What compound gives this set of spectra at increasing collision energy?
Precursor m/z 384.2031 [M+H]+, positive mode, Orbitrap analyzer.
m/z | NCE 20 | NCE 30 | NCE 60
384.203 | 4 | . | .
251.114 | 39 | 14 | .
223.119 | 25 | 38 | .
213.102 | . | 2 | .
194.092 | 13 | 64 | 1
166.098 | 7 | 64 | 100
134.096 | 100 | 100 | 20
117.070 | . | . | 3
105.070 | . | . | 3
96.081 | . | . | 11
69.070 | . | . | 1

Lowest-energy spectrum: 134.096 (C9H12N+) on top. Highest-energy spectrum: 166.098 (C8H12N3O+) on top.
FRAGMENTS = 251.114 C11H15N4O3+, 223.119 C10H15N4O2+, 194.092 C9H12N3O2+, 166.098 C8H12N3O+, 134.096 C9H12N+
FORMULA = C20H25N5O3
SMILES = C1CCc2nn(CC(=O)NCC(=O)N3CCc4ccccc4C3)c(=O)n2CC1
